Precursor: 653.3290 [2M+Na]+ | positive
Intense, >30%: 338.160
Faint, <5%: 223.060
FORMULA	C16H21N5O2
SMILES	CCC1COCCN1C(=O)NCc1cn(-c2ccccc2)nn1
NAME	3-ethyl-N-[(1-phenyl-1H-1,2,3-triazol-4-yl)methyl]morpholine-4-carboxamide
INSTRUMENT	Bruker timsTOF Pro 2
COLLISION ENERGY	stepped 20/40/60 eV
CCS	259.5
